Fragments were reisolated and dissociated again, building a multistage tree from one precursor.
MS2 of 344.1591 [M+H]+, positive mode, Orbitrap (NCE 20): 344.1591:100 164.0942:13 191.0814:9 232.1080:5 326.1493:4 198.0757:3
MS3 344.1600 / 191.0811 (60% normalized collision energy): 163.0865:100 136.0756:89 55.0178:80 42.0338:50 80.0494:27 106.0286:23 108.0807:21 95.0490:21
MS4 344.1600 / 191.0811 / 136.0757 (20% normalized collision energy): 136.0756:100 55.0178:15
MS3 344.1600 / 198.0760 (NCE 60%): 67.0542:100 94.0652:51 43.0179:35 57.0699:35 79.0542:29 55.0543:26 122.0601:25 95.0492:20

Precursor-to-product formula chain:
C18H22N3O4+, minus C8H11NO2 gives C10H11N2O2+, minus C2HNO gives C8H10NO+
formula: C18H21N3O4
smiles: CN1CCOc2ccc(NC(=O)c3coc(C4CCOCC4)n3)cc21
